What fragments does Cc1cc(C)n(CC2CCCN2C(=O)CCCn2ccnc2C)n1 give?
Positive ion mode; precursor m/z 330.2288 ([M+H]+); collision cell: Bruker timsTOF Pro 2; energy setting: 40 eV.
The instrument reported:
152.108: 100.0 <C9H14NO+>; 248.176: 25.7 <C14H22N3O+>; 110.060: 9.3 <C6H8NO+>; 98.060: 7.0 <C5H8NO+>; 84.081: 5.6 <C5H10N+>; 163.124: 2.9 <C10H15N2+>
Collision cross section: 171.4
